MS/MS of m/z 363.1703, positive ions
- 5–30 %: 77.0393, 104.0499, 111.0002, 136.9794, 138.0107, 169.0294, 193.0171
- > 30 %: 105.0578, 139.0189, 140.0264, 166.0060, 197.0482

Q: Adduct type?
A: [M+H]+
Q: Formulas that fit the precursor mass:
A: C18H26F3O2P (+2.1 ppm), C17H23ClN6O (+2.3 ppm), C10H25F2N6O4P (-3.5 ppm), C16H27ClN2O5 (+6.0 ppm), C17H28F2N2S2 (-8.8 ppm); 75 CHNOPSFCl formulas within 10 ppm
Q: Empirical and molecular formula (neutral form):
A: C17H23ClN6O
Q: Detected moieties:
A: amide, aniline nitrogen, benzene ring, aryl chloride
Q: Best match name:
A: 2-chloro-N-cyclohexyl-N-methyl-4-{[(1-methyl-1H-1,2,3,4-tetrazol-5-yl)methyl]amino}benzamide
Q: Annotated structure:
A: CN(C(=O)c1ccc(NCc2nnnn2C)cc1Cl)C1CCCCC1
Q: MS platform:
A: Bruker timsTOF Pro 2
Q: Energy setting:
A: 60 eV
Q: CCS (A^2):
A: 186.6
